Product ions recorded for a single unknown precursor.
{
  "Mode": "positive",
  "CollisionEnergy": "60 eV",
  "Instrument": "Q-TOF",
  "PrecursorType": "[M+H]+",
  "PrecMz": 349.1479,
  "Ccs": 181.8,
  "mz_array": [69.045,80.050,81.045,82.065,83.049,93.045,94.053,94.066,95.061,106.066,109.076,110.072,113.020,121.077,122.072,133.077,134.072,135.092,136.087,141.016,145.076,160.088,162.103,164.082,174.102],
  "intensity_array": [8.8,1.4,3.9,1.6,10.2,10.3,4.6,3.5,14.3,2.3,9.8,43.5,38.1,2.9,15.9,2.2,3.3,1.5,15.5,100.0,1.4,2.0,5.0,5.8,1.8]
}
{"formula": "C17H18F2N4O2", "smiles": "Cc1nccc(NC2COCCC2NC(=O)c2cccc(F)c2F)n1"}
